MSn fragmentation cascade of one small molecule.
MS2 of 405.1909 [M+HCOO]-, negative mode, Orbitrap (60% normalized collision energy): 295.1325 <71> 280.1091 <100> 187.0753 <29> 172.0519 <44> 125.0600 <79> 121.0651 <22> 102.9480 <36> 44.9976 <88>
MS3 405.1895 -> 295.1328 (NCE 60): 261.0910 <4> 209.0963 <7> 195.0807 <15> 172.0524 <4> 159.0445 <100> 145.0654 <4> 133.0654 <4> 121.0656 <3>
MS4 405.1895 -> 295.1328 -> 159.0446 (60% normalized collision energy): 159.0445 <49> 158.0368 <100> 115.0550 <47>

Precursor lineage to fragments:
C22H29O7- -(C3H10O4)-> C19H19O3- -(C9H12O)-> C10H7O2-
Formula	C21H28O5
Smiles	CC12C=CC(=O)C=C1CCC1C2C(O)CC2(C)C1CCC2(O)C(=O)CO
Name	prednisolone
